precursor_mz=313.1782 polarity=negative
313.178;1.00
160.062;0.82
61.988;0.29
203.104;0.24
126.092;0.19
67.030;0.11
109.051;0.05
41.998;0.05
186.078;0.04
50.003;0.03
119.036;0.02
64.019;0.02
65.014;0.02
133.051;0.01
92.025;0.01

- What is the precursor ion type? [M-H]-
- Neutral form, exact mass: 314.1855
- Which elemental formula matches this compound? C16H22N6O
- Which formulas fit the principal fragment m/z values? 203.104 C9H11N6-; 160.062 C7H6N5-; 126.092 C7H12NO-; 67.030 C3H3N2-; 41.998 CNO-
- Structure, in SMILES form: O=C(NCCNc1ccc(-n2cccn2)nn1)C1CCCCC1
- What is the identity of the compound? N-(2-((6-(1H-pyrazol-1-yl)pyridazin-3-yl)amino)ethyl)cyclohexanecarboxamide
- Instrument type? Orbitrap ID-X
- Energy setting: NCE 20/45/60 merged
